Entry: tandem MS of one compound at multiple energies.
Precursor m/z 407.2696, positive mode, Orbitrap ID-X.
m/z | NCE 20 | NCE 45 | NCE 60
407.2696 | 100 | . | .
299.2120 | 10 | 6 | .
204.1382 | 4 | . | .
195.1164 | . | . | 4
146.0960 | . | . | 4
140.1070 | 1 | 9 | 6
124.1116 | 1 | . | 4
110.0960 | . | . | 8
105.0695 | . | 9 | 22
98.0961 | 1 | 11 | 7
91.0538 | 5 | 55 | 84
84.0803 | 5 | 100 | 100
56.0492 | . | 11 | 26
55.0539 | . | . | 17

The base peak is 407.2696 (C26H35N2O2+) when the collision energy is low and 84.0803 (C5H10N+) when it is high.
Ion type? [M+H]+
Fragmentation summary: 299.2120 C19H27N2O+; 105.0695 C8H9+; 98.0961 C6H12N+; 91.0538 C7H7+; 84.0803 C5H10N+; 56.0492 C3H6N+; 55.0539 C4H7+
So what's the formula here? C26H34N2O2
Annotation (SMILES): Cc1cccc(CC(=O)N2CCC(N3CCCC3COCc3ccccc3)CC2)c1
